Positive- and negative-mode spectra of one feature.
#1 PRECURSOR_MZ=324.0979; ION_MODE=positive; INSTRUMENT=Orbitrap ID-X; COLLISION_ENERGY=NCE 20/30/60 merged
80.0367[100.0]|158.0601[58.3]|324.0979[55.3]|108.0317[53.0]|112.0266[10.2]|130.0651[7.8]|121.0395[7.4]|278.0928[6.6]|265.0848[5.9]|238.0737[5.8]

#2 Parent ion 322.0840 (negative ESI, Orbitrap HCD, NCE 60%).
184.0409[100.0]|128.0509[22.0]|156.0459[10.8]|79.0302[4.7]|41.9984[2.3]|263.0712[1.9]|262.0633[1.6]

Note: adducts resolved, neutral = 323.0906 from 324.0979 as [M+H]+, 323.0913 from 322.0840 as [M-H]-.
1. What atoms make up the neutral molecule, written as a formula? C17H13N3O4
2. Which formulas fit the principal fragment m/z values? from the [M+H]+ precursor, 278.0928 C16H12N3O2+; 158.0601 C10H8NO+; 130.0651 C9H8N+; 108.0317 C5H4N2O+; 80.0367 C4H4N2+
3. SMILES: O=C(O)COc1ccc(NC(=O)c2ccnnc2)c2ccccc12
